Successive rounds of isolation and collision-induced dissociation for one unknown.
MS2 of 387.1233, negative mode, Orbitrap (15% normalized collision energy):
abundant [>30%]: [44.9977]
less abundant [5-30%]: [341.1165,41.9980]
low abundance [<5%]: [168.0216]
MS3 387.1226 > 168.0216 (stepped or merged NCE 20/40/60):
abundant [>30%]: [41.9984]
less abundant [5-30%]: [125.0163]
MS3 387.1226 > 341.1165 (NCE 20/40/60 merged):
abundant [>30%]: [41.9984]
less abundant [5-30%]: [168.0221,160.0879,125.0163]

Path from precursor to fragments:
C19H20ClN4O3- -(C11H13N3O2)-> C8H7ClNO-
C19H20ClN4O3- -(CH2O2)-> C18H18ClN4O-
1. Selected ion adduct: [M+HCOO]-
2. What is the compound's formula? C18H19ClN4O
3. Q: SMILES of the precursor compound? CCn1c(CCNC(=O)Cc2ccc(Cl)cc2)nc2cccnc21
4. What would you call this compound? 2-(4-CHLOROPHENYL)-N-(2-{3-ETHYL-3H-IMIDAZO[4,5-B]PYRIDIN-2-YL}ETHYL)ACETAMIDE
